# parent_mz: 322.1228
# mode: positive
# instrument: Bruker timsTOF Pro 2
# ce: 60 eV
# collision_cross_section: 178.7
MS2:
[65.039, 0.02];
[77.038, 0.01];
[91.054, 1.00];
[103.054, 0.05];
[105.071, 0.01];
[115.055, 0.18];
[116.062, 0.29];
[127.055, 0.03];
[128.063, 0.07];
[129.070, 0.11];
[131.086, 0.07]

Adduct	[M+H]+
Formula	C15H19N3O3S
Smiles	CC(C)c1nnc(NS(=O)(=O)c2ccc3c(c2)CCCC3)o1
